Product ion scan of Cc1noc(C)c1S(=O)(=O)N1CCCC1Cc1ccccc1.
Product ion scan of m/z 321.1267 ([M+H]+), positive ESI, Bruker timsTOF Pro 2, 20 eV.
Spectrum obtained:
data:
  - {mass: 91.0548, y: 27}
  - {mass: 117.0703, y: 8}
  - {mass: 117.9965, y: 2}
  - {mass: 144.0936, y: 5}
  - {mass: 145.1018, y: 100}
  - {mass: 160.0069, y: 36}
  - {mass: 160.1122, y: 4}
  - {mass: 161.1203, y: 7}
  - {mass: 162.0036, y: 2}
  - {mass: 177.0334, y: 10}
  - {mass: 189.0332, y: 48}
  - {mass: 191.0291, y: 2}
  - {mass: 229.0644, y: 20}
  - {mass: 321.1268, y: 56}
Collision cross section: 161.8
